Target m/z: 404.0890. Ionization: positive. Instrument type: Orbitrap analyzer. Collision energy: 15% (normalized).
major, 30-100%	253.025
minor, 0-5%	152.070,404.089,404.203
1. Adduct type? [M+H]+
2. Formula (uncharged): C16H16F3N3O4S
3. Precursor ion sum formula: C16H17F3N3O4S+
4. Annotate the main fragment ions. 253.025 C8H8F3N2O2S+
5. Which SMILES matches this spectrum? COC(=O)C(NC(=O)COc1ccccc1)(Nc1nc(C)cs1)C(F)(F)F
